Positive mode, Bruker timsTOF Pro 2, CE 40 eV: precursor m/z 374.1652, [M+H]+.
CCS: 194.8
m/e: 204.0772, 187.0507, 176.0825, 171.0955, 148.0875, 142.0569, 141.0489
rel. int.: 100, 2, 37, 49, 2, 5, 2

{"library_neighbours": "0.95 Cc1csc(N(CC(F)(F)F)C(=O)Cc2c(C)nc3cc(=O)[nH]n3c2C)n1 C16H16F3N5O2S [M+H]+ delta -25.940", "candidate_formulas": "C15H30ClFNO4P (-1.5 ppm), C18H23N5O2S (+1.8 ppm), C25H24ClN (-4.8 ppm), C13H23F4N5OS (+5.3 ppm), C17H27NO6S (+5.4 ppm); 75 CHNOPSFCl formulas within 10 ppm", "formula": "C18H23N5O2S", "smiles": "CCC(C)c1csc(N(C)C(=O)Cc2c(C)nc3cc(=O)[nH]n3c2C)n1"}
